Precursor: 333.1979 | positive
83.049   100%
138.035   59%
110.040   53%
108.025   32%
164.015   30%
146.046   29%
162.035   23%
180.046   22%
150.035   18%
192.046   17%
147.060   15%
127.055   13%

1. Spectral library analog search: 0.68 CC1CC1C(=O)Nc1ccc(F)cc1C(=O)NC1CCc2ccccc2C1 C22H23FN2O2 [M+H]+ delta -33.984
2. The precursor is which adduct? [M+H]+
3. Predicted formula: C19H25FN2O2
4. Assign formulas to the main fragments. 138.035 C7H5FNO+, 110.040 C6H5FN+, 83.049 C5H7O+
5. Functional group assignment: amide, benzene ring, aryl fluoride
6. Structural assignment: CC1CC1C(=O)Nc1ccc(F)cc1C(=O)NC1CCCCCC1
7. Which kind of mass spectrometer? Bruker timsTOF Pro 2
8. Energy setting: 60 eV
9. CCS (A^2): 185.9
